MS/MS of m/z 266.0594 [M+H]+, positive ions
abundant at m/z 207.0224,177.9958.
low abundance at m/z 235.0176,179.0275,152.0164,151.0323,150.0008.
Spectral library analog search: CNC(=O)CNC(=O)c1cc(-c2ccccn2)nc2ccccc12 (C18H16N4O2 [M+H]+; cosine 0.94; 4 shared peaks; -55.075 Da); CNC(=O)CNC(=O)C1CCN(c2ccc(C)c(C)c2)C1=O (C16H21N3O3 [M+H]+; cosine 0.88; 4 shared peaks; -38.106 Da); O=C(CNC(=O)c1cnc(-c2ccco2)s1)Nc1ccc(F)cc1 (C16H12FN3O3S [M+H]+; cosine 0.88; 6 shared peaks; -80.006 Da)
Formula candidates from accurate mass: C11H11N3O3S (0.0 ppm), C9H13F2N3S2 (+0.9 ppm), C6H12ClN7OS (+3.3 ppm); 20 CHNOPSFCl formulas within 5 ppm
Write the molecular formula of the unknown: C11H11N3O3S
Identify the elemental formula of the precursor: C11H12N3O3S+
SMILES: CNC(=O)CNC(=O)c1cnc(-c2ccco2)s1
Instrument: Orbitrap ID-X
Energy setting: NCE 30%
